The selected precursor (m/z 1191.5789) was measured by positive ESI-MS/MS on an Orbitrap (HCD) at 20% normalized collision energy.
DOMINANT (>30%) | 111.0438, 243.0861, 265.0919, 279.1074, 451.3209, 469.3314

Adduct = [M+H-H2O]+
Formula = C57H92O27
Groups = ester; alcohol; glycoside
Name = Butyroside A
Smiles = CC1OC(OC2C(OC(=O)C34CCC(C)(C)CC3C3=CCC5C6(C)CC(O)C(OC7OC(CO)C(O)C(O)C7O)C(C)(CO)C6C(O)CC5(C)C3(C)CC4)OCC(O)C2O)C(O)C(O)C1OC1OCC(O)C(OC2OCC(O)(CO)C2O)C1O
